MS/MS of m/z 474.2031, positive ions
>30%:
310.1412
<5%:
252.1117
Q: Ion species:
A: [M+H]+
Q: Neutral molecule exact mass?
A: 473.1958
Q: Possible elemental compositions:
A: C20H27N9O3S (+0.1 ppm), C17H33F5NO6P (-1.6 ppm), C20H37Cl2NO7 (+2.4 ppm), C23H31F3NO4P (+3.3 ppm); 106 CHNOPSFCl formulas within 5 ppm
Q: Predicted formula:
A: C20H27N9O3S
Q: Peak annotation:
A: 310.1412 C15H16N7O+
Q: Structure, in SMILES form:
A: n12cc(CN3CCN(S(C)(=O)=O)CC3)nc1c(N1CCOCC1)nc(-c1cnc(N)nc1)c2
Q: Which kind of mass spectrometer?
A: Orbitrap ID-X
Q: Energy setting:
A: NCE 30%
